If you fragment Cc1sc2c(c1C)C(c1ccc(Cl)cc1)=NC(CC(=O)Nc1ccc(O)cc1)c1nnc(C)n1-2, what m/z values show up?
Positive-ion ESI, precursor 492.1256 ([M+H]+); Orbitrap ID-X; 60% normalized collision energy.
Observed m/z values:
138.9945[125] / 150.0370[89] / 177.0483[124] [C9H9N2S+] / 204.0592[164] [C10H10N3S+] / 218.0749[889] [C11H12N3S+] / 238.0561[767] / 246.0699[110] [C12H12N3OS+] / 258.0018[95] / 272.0296[74] [C15H11ClNS+] / 273.0250[497] / 274.0448[160] [C15H13ClNS+] / 289.0560[294] [C15H14ClN2S+] / 291.0354[228] / 300.0345[114] / 314.0514[161] [C16H13ClN3S+] / 327.0342[90] / 327.0728[87] / 341.0620[999] [C17H14ClN4S+] / 342.0681[87] / 355.0775[112] [C18H16ClN4S+]
